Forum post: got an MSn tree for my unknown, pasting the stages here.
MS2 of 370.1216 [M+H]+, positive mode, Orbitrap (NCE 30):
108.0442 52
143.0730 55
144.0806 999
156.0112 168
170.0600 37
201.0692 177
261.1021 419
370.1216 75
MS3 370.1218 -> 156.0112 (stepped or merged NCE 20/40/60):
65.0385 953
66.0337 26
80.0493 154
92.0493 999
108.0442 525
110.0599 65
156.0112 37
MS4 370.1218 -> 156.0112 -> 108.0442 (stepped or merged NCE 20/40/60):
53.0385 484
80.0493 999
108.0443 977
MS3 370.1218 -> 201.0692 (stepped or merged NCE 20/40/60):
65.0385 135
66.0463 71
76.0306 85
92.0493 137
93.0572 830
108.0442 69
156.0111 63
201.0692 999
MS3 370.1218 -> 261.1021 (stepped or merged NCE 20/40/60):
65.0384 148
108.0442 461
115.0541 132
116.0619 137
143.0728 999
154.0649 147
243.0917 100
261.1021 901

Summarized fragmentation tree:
C19H20N3O3S+ -(C13H14N2O)-> C6H6NO2S+ -(OS)-> C6H6NO+
C19H20N3O3S+ -(C11H7NO)-> C8H13N2O2S+
C19H20N3O3S+ -(C2H7NO2S)-> C17H13N2O+
- Which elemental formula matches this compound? C19H19N3O3S
- Write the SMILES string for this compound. CCNS(=O)(=O)c1ccc(NC(=O)Nc2cccc3ccccc23)cc1
